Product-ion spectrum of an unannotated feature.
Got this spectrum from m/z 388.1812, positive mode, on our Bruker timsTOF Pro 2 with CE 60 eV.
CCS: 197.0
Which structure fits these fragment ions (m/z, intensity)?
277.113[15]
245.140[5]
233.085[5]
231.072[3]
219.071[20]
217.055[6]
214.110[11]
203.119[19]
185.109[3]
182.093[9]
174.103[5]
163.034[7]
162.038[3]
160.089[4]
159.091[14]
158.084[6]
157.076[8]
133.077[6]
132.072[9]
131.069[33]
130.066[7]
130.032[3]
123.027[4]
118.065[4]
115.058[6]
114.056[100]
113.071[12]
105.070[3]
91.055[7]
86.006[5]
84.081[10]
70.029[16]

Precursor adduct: [M+H]+
Neutral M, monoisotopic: 387.1729
Annotated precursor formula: C19H26N5O2S+
Which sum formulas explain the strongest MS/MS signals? 277.113 C13H17N4OS+; 219.071 C10H11N4S+; 91.055 C7H7+; 84.081 C5H10N+; 70.029 C3H4NO+
Formula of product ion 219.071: C10H11N4S+
How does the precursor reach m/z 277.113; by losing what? C6H9NO
Deduce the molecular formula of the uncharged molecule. C19H25N5O2S
Number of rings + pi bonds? 10
Functional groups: amide; aniline nitrogen; thioether; benzene ring; morpholine
Best-matching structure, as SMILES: c1cccc(C)c1-n1c(SC(C)C(=O)NC2CC2)nnc1N1CCOCC1
